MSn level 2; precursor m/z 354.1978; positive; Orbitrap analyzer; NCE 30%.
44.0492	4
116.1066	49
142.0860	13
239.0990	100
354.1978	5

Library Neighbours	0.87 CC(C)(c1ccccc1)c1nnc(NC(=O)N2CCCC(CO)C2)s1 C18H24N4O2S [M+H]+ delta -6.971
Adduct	[M+H]+
Formula	C18H25F2N3O2
Fragments	239.0990 C12H13F2N2O+, 142.0860 C7H12NO2+, 116.1066 C6H14NO+, 44.0492 C2H6N+
Smiles	COCC1CCN(C(=O)NC2CCN(C)C2c2ccc(F)c(F)c2)C1
